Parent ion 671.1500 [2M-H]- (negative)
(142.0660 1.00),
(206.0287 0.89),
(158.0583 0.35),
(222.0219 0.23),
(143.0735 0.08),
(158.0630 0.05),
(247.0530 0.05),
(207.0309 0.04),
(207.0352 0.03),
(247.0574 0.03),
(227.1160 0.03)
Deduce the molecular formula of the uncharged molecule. C15H16N2O5S. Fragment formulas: 206.0287 C10H8NO2S-; 142.0660 C10H8N-. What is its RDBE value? 9. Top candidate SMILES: Cc1ccc2ncccc2c1S(=O)(=O)N1CCOCC1C(=O)O. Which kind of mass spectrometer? Bruker timsTOF Pro 2. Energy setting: 60 eV. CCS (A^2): 231.9.
